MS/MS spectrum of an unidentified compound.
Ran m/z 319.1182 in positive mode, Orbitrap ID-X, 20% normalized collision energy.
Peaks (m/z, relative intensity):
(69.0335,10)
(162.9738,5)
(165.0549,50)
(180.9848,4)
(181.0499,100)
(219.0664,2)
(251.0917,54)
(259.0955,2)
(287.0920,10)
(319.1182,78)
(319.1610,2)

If [M+H]+ is correct, the neutral compound is 319.1182 - 1.0073 = 318.1109 Da.
A 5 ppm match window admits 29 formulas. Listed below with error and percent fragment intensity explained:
C8H20FN4O6P +1.5 ppm, 95%
C17H18O6 +1.8 ppm, 95%
C15H20F2O3S +2.5 ppm, 95%
Parsimony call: C17H18O6 (+1.8 ppm, RDBE 9) beats C15H20F2O3S, which covers the fragments equally but needs more heteroatom kinds.
Product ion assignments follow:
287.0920 C16H15O5+, loss of methanol (CH4O)
251.0917 C13H15O5+, loss of C4H4O
181.0499 C9H9O4+, loss of C8H10O2
165.0549 C9H9O3+, loss of C8H10O3
69.0335 C4H5O+, loss of C13H14O5
What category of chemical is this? Benzofurans
Family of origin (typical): Trichocomaceae
Result: Dechlorogriseofulvin | C17H18O6 | COC1=CC(=O)CC(C)C12Oc1cc(OC)cc(OC)c1C2=O
